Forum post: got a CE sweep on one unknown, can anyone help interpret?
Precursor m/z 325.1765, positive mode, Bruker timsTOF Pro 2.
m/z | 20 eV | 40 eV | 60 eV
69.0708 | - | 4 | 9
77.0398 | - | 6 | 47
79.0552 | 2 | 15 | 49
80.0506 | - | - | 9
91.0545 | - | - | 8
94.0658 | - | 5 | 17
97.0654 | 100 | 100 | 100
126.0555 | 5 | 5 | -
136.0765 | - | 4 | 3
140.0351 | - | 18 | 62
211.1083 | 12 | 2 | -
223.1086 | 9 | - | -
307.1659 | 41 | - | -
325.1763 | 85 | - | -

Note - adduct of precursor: [M+H]+
Which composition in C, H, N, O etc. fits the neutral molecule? C16H24N2O5
Compound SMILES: COCc1cc(C(=O)N2CC(C)(C)OC3(CCCOC3)C2)no1
